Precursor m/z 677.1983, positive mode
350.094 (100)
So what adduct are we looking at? [2M+Na]+
From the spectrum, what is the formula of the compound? C17H17N3O2S
Instrument: Bruker timsTOF Pro 2
Collision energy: 20 eV
Collision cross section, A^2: 273.6
